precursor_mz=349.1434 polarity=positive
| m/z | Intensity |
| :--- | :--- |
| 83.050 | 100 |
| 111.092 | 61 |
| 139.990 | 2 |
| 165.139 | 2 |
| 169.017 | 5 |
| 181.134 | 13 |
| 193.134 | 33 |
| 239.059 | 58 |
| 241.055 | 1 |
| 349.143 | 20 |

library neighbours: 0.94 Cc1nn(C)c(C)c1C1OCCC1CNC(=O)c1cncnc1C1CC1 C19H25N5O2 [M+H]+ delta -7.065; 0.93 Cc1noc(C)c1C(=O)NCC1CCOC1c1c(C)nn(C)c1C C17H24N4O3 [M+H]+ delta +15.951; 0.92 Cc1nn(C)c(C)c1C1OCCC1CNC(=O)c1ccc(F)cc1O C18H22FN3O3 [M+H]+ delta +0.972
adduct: [M+H]+
formula: C17H21ClN4O2
precursor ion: C17H22ClN4O2+
smiles: Cc1nn(C)c(C)c1C1OCCC1CNC(=O)c1ccncc1Cl
instrument: Bruker timsTOF Pro 2
collision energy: 20 eV
ccs: 178.8
